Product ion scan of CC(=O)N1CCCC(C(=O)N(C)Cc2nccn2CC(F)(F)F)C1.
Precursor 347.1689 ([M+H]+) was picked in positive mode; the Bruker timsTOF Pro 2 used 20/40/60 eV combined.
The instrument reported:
347.1710 (100) C15H22F3N4O2+
305.1595 (3) C13H20F3N4O+
194.0909 (16) C7H11F3N3+
163.0486 (36) C6H6F3N2+
154.0872 (8) C8H12NO2+
151.0485 (20) C5H6F3N2+
126.0921 (7) C7H12NO+
112.0763 (33) C6H10NO+
84.0812 (13) C5H10N+
CCS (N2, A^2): 170.1
